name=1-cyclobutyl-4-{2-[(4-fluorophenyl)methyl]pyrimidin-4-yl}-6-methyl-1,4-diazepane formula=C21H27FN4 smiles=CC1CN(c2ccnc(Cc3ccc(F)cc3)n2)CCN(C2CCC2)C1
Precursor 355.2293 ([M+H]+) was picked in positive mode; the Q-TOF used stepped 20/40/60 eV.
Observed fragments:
84.0814 : 3 "C5H10N+"
98.0966 : 4 "C6H12N+"
109.0452 : 5 "C7H6F+"
167.1541 : 6 "C10H19N2+"
189.0824 : 23 "C11H10FN2+"
203.0988 : 3
204.0953 : 2 "C11H11FN3+"
216.0927 : 12 "C12H11FN3+"
230.1087 : 18 "C13H13FN3+"
244.1245 : 5 "C14H15FN3+"
258.1386 : 8 "C15H17FN3+"
270.1406 : 10 "C16H17FN3+"
327.1989 : 10 "C19H24FN4+"
355.2290 : 100 "C21H28FN4+"
CCS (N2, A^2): 190.6
